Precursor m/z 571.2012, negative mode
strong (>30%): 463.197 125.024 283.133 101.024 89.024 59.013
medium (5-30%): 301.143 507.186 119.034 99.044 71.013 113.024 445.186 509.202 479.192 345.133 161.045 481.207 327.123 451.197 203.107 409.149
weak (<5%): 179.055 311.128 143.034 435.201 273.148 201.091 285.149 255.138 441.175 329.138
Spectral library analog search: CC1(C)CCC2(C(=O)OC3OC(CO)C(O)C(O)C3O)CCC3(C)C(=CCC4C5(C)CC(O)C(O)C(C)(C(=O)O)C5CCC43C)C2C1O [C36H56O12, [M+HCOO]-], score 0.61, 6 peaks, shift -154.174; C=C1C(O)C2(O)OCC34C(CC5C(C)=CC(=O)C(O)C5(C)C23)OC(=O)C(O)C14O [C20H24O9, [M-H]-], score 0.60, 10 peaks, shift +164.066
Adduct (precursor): [M-H]-
Molecular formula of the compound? C26H36O14
Annotate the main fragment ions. 463.197 C24H31O9-; 283.133 C18H19O3-; 125.024 C6H5O3-; 101.024 C4H5O3-; 89.024 C3H5O3-
Degrees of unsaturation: 9
Predicted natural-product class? Terpenoids; Triterpenoids
SMILES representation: C=C1C(O)C2(O)OCC34C(CC5C(C)=CC(OC6OC(CO)C(O)C(O)C6O)C(O)C5(C)C23)OC(=O)C(O)C14O
Name: Eurycomanol 2-O-
MS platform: Orbitrap ID-X
Which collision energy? NCE 30%
